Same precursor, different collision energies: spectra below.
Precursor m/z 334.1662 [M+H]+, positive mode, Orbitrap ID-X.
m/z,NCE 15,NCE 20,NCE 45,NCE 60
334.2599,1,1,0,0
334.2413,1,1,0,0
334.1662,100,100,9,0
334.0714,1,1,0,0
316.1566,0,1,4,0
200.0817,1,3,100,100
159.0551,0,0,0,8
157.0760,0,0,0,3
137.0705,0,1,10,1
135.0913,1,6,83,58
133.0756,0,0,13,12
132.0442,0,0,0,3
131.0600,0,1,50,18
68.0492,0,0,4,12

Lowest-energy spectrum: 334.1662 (C19H20N5O+) on top. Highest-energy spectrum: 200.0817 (C11H10N3O+) on top.
{"fragments": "200.0817 C11H10N3O+, 135.0913 C8H11N2+, 133.0756 C8H9N2+, 131.0600 C8H7N2+", "formula": "C19H19N5O", "smiles": "Cc1cc(C(=O)Nc2cc(C)nn2-c2ccccc2)nc(C2CC2)n1"}
